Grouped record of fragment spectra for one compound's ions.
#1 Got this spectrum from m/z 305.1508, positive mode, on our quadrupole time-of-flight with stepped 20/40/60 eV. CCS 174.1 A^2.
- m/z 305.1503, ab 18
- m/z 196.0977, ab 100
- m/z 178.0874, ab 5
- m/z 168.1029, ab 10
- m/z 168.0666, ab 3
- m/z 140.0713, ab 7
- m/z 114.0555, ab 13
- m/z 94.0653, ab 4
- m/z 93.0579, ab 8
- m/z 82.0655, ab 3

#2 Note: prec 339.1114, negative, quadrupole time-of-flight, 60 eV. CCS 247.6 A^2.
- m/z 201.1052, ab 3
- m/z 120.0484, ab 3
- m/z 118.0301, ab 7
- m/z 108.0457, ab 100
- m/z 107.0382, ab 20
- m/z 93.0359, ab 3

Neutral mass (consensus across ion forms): 304.1435 from 305.1508 as [M+H]+; 304.1420 from 339.1114 as [M+Cl]-
Question: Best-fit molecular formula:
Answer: C16H20N2O4
Question: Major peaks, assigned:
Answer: from the [M+Cl]- precursor, 118.0301 C7H4NO-, 108.0457 C6H6NO-
Question: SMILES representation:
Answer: c1cccc(NC(=O)C2CCN(C3CCOC3=O)CC2)c1O
Question: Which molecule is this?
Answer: N-(2-hydroxyphenyl)-1-(2-oxooxolan-3-yl)piperidine-4-carboxamide
